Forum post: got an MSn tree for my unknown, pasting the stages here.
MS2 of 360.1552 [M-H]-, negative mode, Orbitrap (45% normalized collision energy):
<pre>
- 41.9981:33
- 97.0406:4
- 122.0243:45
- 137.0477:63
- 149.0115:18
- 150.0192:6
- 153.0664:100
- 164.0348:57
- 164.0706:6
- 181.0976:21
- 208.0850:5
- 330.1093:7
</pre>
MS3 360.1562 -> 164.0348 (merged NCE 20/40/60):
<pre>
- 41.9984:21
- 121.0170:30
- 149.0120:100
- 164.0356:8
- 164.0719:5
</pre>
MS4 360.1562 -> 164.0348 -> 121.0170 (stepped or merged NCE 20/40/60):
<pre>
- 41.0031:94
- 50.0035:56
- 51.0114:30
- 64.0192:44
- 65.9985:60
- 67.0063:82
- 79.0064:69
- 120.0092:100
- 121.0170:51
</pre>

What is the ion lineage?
C18H22N3O5- -(C10H16N2O2)-> C8H6NO3- -(C2H3O)-> C6H3NO2-
Q: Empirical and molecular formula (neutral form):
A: C18H23N3O5
Q: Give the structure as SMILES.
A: COc1ccc(NC(=O)C(C)N2C(=O)NC3(CCCC3)C2=O)cc1OC
